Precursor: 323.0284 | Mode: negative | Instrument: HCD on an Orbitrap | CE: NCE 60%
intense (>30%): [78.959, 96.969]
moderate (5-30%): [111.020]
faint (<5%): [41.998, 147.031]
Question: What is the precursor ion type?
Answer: [M-H]-
Question: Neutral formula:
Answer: C9H13N2O9P
Question: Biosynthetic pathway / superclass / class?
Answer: Carbohydrates > Nucleosides > Pyrimidine nucleos(t)ides
Question: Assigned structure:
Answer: c1(=O)ccn(C2OC(COP(=O)(O)O)C(O)C2O)c(=O)[nH]1
Question: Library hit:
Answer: Uridine 5'-monophosphate
